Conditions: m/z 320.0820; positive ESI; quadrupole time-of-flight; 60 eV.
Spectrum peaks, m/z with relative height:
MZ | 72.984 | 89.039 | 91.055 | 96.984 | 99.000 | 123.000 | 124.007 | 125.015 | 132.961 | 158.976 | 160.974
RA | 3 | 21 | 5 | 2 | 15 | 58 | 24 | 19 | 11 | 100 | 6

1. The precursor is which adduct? [M+H]+
2. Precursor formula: C14H20Cl2NO3+
3. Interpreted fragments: 158.976 C7H5Cl2+; 132.961 C5H3Cl2+; 125.015 C7H6Cl+; 124.007 C7H5Cl+; 123.000 C7H4Cl+; 91.055 C7H7+
4. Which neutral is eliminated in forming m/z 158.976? C7H15NO3
5. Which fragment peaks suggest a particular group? 125.015 = chlorobenzyl; 91.055 = benzyl/tropylium
6. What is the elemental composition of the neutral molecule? C14H19Cl2NO3
7. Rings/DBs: 5
8. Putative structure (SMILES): COc1c(Cl)cc(Cl)cc1CNCC1(O)CCOCC1
